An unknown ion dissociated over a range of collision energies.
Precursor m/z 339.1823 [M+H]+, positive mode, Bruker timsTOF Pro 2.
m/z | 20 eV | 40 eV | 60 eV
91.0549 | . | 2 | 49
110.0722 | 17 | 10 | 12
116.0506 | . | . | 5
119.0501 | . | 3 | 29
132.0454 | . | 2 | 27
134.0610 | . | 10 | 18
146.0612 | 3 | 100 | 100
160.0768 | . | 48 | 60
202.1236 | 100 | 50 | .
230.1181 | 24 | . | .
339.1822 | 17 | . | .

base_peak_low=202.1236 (C13H16NO+); base_peak_high=146.0612 (C9H8NO+)
FRAGMENTS: 230.1181 C14H16NO2+; 202.1236 C13H16NO+; 160.0768 C10H10NO+; 146.0612 C9H8NO+; 134.0610 C8H8NO+; 132.0454 C8H6NO+; 119.0501 C8H7O+; 110.0722 C5H8N3+
FORMULA: C19H22N4O2
SMILES: Cc1nnccc1NC(=O)C(CC(C)C)N1Cc2ccccc2C1=O
